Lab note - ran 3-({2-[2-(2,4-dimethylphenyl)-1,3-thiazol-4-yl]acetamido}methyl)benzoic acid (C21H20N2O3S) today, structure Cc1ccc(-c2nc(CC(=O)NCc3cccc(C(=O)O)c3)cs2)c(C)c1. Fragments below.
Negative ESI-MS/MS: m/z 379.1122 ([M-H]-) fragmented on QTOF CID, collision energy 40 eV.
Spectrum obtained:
major, > 30 % at m/z 70.996 202.069.
moderate, 5–30 % at m/z 130.067 132.045 176.034 204.049.
minor, ≤ 5 % at m/z 132.062 162.037 163.059.
